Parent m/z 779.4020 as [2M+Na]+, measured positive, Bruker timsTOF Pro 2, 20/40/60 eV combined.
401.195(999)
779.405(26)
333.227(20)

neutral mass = 378.2056
formula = C22H26N4O2
fragments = 401.195 C22H26N4NaO2+
